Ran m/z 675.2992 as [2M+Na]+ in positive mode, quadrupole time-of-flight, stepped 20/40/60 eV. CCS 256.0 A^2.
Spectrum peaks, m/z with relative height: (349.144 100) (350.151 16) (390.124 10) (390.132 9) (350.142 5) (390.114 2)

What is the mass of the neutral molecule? 326.1543. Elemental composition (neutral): C18H19FN4O. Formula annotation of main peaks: 349.144 C18H19FN4NaO+.
